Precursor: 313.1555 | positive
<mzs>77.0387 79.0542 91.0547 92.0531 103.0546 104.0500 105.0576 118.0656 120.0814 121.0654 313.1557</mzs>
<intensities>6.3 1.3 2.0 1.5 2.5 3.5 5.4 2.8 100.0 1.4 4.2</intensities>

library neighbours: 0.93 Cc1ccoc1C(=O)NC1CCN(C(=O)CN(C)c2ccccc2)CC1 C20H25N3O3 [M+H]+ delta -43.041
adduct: [M+H]+
neutral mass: 312.1474
formula: C18H20N2O3
precursor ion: C18H21N2O3+
diagnostic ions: 77.0387 = phenyl
name: methyl 4-({2-[methyl(phenyl)amino]acetamido}methyl)benzoate
smiles: COC(=O)c1ccc(CNC(=O)CN(C)c2ccccc2)cc1
instrument: Bruker timsTOF Pro 2
collision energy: 20/40/60 eV combined
ccs: 183.2
